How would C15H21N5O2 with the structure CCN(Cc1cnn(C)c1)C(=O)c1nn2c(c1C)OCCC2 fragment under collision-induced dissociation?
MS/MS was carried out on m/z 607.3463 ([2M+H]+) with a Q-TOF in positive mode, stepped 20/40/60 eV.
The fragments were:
tall [30-100%] at m/z 95.0608 [C5H7N2+] / 304.1773 [C15H22N5O2+].
medium [5-30%] at m/z 208.1079 [C10H14N3O2+].
short [0-5%] at m/z 165.0664 [C8H9N2O2+] / 233.1403.
